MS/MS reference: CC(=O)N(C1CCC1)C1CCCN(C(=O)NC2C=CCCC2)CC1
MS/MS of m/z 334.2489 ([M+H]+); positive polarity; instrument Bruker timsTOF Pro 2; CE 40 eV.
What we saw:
LARGE: 98.097 [C6H12N+] 183.113 [C9H15N2O2+] 237.160 [C13H21N2O2+] | MEDIUM: 81.070 [C6H9+] 96.081 [C6H10N+] 141.103 [C7H13N2O+] 167.118 [C9H15N2O+] 195.150 [C11H19N2O+] | SMALL: 70.065 [C4H8N+] 79.054 [C6H7+] 113.071 [C5H9N2O+] 124.076 [C7H10NO+] 140.107 [C8H14NO+] 211.182 [C12H23N2O+] 212.178 [C11H22N3O+]
CCS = 183.7
